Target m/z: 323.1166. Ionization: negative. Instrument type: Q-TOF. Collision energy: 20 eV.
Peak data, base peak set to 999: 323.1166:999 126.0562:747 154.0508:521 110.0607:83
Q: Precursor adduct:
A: [M-H]-
Q: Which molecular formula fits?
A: C16H21ClN2O3
Q: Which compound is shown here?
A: (2R)-1-({[1-(4-chlorophenyl)ethyl](methyl)carbamoyl}methyl)pyrrolidine-2-carboxylic acid
Q: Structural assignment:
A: CC(c1ccc(Cl)cc1)N(C)C(=O)CN1CCCC1C(=O)O
